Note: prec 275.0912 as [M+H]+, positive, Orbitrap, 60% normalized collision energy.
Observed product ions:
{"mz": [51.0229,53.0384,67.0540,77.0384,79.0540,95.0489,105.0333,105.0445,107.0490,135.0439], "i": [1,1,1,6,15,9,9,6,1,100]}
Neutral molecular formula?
C15H14O5
Functional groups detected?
methoxy, benzene ring
Best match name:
6-[2-(1,3-benzodioxol-5-yl)ethyl]-4-methoxypyran-2-one
Putative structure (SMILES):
COc1cc(CCc2ccc3c(c2)OCO3)oc(=O)c1
Source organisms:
Polygala sellowiana, Polygala sabulosa, Piper sanctum, Piper auritum
